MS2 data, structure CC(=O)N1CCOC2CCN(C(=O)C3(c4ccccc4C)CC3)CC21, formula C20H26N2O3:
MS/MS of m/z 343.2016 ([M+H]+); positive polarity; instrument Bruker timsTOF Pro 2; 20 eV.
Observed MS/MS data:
(131.0863, 100)  (343.2025, 97)  (159.0813, 35)
(167.1187, 5)  (301.1917, 5)  (91.0547, 2)
(185.1293, 2)
